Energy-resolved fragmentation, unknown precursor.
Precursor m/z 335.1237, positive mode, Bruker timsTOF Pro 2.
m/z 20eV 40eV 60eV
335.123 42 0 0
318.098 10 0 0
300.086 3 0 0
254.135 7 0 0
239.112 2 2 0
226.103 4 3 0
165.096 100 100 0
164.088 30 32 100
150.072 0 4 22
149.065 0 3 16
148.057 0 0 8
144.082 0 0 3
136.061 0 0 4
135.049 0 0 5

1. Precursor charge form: [M+H]+
2. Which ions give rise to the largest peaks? 164.088 C10H11FN+; 150.072 C9H9FN+
3. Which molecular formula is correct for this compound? C17H19FN2O2S
4. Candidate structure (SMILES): Cc1cc(F)cc2c1N(Cc1ccccc1S(N)(=O)=O)CCC2
